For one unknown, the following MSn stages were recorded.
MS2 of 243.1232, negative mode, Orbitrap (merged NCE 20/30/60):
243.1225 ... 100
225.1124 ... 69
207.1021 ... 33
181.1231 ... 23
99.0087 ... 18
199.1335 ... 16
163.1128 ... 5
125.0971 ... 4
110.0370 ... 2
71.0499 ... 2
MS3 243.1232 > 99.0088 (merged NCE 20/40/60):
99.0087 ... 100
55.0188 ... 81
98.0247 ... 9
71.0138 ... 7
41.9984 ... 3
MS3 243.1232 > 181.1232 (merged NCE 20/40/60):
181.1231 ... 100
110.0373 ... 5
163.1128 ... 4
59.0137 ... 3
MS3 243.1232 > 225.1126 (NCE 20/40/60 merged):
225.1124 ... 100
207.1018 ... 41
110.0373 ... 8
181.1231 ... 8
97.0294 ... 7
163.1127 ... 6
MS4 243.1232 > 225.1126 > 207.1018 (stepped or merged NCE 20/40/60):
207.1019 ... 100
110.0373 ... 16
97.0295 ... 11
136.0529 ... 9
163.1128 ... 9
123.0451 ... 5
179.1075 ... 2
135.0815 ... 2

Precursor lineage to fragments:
C12H19O5- -(C8H16O2)-> C4H3O3-
C12H19O5- -(CH2O3)-> C11H17O2-
C12H19O5- -(H2O)-> C12H17O4- -(H2O)-> C12H15O3-
Note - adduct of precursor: [M-H]-. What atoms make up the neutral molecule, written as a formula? C12H20O5. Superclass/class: Organic acids and derivatives > Keto acids and derivatives > Medium-chain keto acids and derivatives. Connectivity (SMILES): O=C(O)CCCCCCCC(=O)CCC(=O)O. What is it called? 4-Oxododecanedioic acid. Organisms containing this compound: Fusarium fujikuroi.
